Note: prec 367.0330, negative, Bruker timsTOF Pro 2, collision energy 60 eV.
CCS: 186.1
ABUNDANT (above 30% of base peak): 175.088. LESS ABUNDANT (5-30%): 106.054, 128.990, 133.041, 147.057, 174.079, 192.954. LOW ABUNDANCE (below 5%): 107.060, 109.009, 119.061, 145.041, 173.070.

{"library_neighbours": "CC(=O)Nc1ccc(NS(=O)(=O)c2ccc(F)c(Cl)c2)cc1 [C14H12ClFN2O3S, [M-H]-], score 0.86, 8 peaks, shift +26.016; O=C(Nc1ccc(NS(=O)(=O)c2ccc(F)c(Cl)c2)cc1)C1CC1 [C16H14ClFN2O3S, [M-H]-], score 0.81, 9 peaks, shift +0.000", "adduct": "[M-H]-", "candidate_formulas": "C16H14ClFN2O3S (+1.4 ppm), C10H18F2O8S2 (-2.3 ppm), C11H18Cl2N6S2 (-2.4 ppm), C9H18Cl2N2O9 (+3.6 ppm); 183 CHNOPSFCl formulas within 10 ppm", "formula": "C16H14ClFN2O3S", "fragments": "192.954 C6H3ClFO2S-, 173.070 C10H9N2O-, 145.041 C8H5N2O-, 133.041 C7H5N2O-, 119.061 C7H7N2-, 107.060 C6H7N2-, 106.054 C6H6N2-", "groups": "lactam; aniline nitrogen; sulfonamide; benzene ring; aryl fluoride; aryl chloride", "smiles": "O=C1CCCN1c1ccc(NS(=O)(=O)c2ccc(F)c(Cl)c2)cc1"}
